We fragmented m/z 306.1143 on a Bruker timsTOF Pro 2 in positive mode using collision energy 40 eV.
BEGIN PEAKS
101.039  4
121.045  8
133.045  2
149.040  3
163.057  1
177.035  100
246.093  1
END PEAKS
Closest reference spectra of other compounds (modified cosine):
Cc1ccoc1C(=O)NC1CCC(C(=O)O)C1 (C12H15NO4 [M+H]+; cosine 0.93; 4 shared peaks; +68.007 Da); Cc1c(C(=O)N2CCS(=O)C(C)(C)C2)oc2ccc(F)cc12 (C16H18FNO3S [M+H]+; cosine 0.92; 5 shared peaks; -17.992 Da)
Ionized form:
[M+H]+
Formulas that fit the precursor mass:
C16H16FNO4 (+2.3 ppm), C11H17ClFN5O2 (+5.1 ppm), C11H16F5NO3 (+6.5 ppm); 42 CHNOPSFCl formulas within 10 ppm
Which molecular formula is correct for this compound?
C16H16FNO4
Report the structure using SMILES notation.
Cc1c(C(=O)N2CCOC3COCC32)oc2ccc(F)cc12
